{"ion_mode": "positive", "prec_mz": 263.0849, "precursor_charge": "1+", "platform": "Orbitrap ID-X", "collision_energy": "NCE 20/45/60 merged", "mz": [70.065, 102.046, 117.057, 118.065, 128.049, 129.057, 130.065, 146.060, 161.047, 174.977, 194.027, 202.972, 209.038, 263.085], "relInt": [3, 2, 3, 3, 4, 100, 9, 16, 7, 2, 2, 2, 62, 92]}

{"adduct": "[M+H]+", "fragments": "209.038 C9H9N2O2S+, 130.065 C9H8N+, 129.057 C9H7N+, 128.049 C9H6N+, 70.065 C4H8N+", "formula": "C13H14N2O2S", "rdbe": "8", "smiles": "O=S(=O)(NCC1CC1)c1ccc2ncccc2c1"}
